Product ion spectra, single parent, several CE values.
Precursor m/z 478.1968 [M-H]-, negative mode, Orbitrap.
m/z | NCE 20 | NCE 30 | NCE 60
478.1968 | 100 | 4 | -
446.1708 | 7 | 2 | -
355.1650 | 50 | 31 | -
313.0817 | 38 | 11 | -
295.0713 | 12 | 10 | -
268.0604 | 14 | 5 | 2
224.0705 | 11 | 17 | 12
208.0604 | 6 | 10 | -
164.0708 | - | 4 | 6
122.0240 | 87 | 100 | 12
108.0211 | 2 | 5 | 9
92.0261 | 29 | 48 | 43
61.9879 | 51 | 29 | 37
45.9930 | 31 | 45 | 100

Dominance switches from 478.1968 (C26H28N3O6-) to 45.9930 (NO2-) across the collision energy range.
Question: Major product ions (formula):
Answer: 355.1650 C20H23N2O4-, 313.0817 C16H13N2O5-, 295.0713 C16H11N2O4-, 268.0604 C15H10NO4-, 224.0705 C14H10NO2-, 208.0604 C10H10NO4-, 122.0240 C6H4NO2-, 45.9930 NO2-
Question: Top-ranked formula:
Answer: C26H29N3O6
Question: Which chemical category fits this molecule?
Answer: Hydropyridines
Question: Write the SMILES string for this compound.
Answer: COC(=O)C1=C(C)NC(C)=C(C(=O)OCCN(C)Cc2ccccc2)C1c1cccc([N+](=O)[O-])c1
Question: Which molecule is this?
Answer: Nicardipine
